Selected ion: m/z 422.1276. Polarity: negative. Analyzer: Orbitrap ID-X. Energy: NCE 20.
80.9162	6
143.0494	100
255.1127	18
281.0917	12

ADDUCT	[M-H]-
NEUTRAL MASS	423.1350
CANDIDATE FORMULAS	C23H22ClN3O3 (-0.2 ppm), C12H29N3O9S2 (+0.8 ppm), C16H27ClF4NO3P (-1.1 ppm), C18H19F2N5O5 (-1.3 ppm), C12H27ClFN5O6S (-1.4 ppm); 92 CHNOPSFCl formulas within 5 ppm
FORMULA	C23H22ClN3O3
FRAGMENTS	255.1127 C15H15N2O2-
GROUPS	amide; benzene ring; aryl chloride
SMILES	Clc1cccc(NC(=O)CC(C)=NNC(=O)COc2ccc3ccccc3c2)c1C
